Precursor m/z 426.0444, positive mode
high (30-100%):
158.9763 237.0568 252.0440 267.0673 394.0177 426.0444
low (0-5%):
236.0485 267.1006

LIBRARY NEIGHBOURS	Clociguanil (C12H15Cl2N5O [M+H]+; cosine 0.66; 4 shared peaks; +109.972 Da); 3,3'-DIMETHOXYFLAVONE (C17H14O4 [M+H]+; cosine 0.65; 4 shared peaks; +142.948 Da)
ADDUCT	[M+H]+
FORMULA	C18H17Cl2N3O3S
PRECURSOR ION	C18H18Cl2N3O3S+
SMILES	COCc1cnc2c(c1SCc1ccc(Cl)cc1Cl)c(=O)n(C)c(=O)n2C
INSTRUMENT	Orbitrap ID-X
COLLISION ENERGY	NCE 20
